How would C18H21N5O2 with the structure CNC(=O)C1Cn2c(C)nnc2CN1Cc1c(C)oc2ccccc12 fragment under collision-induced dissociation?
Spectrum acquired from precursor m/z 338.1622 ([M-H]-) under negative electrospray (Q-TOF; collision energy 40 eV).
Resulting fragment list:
ProductMz | rel. int.
---: | ---:
82.041 | 44
95.049 | 82
96.057 | 61
108.057 | 21
109.052 | 91
110.072 | 12
111.068 | 24
135.068 | 62
137.083 | 100
158.062 | 8
166.110 | 12
194.105 | 32
